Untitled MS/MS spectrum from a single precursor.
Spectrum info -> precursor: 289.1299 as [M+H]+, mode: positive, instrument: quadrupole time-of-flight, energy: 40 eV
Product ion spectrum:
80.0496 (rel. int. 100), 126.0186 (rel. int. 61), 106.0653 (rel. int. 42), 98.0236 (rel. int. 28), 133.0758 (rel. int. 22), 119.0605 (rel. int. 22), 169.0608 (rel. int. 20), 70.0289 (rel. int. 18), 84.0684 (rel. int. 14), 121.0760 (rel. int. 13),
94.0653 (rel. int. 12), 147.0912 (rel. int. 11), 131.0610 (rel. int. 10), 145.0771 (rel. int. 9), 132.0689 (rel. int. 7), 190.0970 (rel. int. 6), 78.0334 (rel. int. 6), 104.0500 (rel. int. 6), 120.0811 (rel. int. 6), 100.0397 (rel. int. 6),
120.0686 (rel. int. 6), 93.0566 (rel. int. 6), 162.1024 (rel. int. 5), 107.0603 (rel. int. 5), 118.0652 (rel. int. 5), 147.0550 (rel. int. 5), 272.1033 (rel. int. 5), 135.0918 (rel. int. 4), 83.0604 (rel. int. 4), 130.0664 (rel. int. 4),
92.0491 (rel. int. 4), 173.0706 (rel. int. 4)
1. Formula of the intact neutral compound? C14H16N4O3
2. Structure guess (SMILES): COc1cc(C(=O)N2CCNC(c3cccnc3)C2)on1
